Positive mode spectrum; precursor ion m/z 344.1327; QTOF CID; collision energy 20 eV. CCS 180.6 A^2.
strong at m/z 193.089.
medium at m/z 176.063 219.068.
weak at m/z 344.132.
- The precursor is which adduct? [M+H]+
- Neutral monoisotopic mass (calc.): 343.1245
- Ion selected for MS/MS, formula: C17H16F2N5O+
- MS2 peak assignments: 219.068 C10H8FN4O+
- Write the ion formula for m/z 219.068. C10H8FN4O+
- From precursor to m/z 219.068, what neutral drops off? C7H8FN
- Which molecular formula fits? C17H15F2N5O
- Sum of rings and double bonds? 12
- Which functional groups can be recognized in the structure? urea; benzene ring; aryl fluoride
- Can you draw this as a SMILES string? O=C(NCc1cccc(F)c1)NCc1nc(-c2ccc(F)cc2)n[nH]1
